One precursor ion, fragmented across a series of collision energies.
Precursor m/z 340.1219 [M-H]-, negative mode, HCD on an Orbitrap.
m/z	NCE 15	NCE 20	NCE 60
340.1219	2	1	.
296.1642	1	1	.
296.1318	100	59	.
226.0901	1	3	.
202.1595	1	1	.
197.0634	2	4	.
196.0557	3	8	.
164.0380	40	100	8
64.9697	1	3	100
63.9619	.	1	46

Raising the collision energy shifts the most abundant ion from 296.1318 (C15H22NO3S-) to 64.9697 (HO2S-).
Can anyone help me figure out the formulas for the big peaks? 296.1318 C15H22NO3S-; 164.0380 C5H10NO3S-; 64.9697 HO2S-; 63.9619 O2S-. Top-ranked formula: C16H23NO5S. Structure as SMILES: Cc1cc(C)c(S(=O)(=O)N(C)C2CCOC2)c(C)c1CC(=O)O.
